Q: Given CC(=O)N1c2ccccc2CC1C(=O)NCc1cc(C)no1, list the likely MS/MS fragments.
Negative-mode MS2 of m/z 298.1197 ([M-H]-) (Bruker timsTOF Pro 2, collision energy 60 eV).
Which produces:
BIG PEAKS [>30%]: 116.0506 [C8H6N-]. MID-SIZE PEAKS [5-30%]: 141.0471 [C9H5N2-], 142.0666 [C10H8N-], 144.0454 [C9H6NO-]. SMALL PEAKS [<5%]: 158.0612 [C10H8NO-].
